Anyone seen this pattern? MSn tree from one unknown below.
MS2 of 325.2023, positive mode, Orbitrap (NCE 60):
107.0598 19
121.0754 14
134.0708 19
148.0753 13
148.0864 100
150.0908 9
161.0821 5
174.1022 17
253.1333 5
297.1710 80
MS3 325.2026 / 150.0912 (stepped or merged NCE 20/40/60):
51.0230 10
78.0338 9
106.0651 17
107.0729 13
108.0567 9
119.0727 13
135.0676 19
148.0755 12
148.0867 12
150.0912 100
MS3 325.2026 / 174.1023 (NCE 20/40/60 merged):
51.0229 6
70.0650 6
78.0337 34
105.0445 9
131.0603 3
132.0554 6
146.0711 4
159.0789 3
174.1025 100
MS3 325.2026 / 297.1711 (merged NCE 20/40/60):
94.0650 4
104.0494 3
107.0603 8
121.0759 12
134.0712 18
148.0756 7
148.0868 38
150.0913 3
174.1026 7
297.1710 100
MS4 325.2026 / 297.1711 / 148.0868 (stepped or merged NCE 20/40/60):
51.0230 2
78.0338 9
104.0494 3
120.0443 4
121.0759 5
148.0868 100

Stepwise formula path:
C19H25N4O+, minus C10H13N3 gives C9H12NO+
C19H25N4O+, minus C9H13NO gives C10H12N3+
C19H25N4O+, minus C2H4 gives C17H21N4O+, minus C9H11NO gives C8H10N3+
adduct	[M+H]+
formula	C19H24N4O
smiles	COc1cccc(N2CCN(c3cc(C4CCC4)ncn3)CC2)c1
name	4-cyclobutyl-6-[4-(3-methoxyphenyl)piperazin-1-yl]pyrimidine
